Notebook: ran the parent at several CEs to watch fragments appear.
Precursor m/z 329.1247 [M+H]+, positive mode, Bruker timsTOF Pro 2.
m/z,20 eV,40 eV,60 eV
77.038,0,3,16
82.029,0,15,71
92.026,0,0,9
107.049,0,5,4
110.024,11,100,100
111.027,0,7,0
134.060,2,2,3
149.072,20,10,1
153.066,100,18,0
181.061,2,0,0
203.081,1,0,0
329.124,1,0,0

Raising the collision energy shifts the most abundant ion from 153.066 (C7H9N2O2+) to 110.024 (C5H4NO2+).
- Interpreted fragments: 153.066 C7H9N2O2+; 149.072 C8H9N2O+; 110.024 C5H4NO2+; 82.029 C4H4NO+; 77.038 C6H5+
- Empirical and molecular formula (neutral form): C16H16N4O4
- Any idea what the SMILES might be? COc1cccc(-c2noc(C(C)NC(=O)c3cc(C)no3)n2)c1
- State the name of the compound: N-{1-[3-(3-methoxyphenyl)-1,2,4-oxadiazol-5-yl]ethyl}-3-methyl-1,2-oxazole-5-carboxamide
